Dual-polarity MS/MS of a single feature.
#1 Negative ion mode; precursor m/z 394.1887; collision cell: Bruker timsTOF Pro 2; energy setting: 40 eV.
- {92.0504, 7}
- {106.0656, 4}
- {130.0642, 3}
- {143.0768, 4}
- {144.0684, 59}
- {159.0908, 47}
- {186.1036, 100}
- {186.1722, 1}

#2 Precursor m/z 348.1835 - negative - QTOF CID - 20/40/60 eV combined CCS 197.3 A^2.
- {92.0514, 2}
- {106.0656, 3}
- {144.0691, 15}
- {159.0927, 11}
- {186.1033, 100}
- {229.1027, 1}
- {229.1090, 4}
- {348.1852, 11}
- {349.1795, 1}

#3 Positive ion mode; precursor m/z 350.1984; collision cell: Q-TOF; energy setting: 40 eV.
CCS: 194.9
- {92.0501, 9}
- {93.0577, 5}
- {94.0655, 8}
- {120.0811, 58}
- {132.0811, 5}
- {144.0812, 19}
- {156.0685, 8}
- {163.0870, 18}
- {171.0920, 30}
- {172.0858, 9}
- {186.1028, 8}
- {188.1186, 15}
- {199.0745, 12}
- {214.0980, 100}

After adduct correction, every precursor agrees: 349.1905 from 394.1887 as [M+HCOO]-; 349.1908 from 348.1835 as [M-H]-; 349.1911 from 350.1984 as [M+H]+.
1. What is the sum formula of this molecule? C20H23N5O
2. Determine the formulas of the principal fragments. from the [M+HCOO]- precursor, 186.1036 C11H12N3-, 159.0908 C10H11N2-, 106.0656 C7H8N-, 92.0504 C6H6N-
3. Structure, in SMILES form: Cc1cccc(-n2ncc(NC(=O)NC(C)Cc3cccnc3)c2C)c1
